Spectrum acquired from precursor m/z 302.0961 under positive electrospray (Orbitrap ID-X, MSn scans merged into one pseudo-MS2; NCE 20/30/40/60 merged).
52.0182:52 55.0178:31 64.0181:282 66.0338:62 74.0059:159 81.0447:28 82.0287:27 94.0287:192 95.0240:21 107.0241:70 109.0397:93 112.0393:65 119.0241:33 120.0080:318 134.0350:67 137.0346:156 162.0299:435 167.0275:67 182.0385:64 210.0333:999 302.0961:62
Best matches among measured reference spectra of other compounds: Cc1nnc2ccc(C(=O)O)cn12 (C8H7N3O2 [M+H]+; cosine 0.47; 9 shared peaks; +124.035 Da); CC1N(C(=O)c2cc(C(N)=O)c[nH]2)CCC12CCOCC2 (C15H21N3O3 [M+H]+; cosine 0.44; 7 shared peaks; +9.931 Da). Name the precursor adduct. [M+H]+. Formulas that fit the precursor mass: C15H15N3O2S (+1.1 ppm), C11H18ClF2NO4 (-1.4 ppm), C10H10F3N7O (-3.6 ppm), C13H20NO3PS (-4.4 ppm); 22 CHNOPSFCl formulas within 5 ppm. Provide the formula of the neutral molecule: C15H15N3O2S. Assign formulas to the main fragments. 210.0333 C8H8N3O2S+, 162.0299 C7H4N3O2+, 134.0350 C6H4N3O+. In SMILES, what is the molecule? CSc1nc(=O)c2c([nH]1)NC(=O)CC2c1ccc(C)cc1.
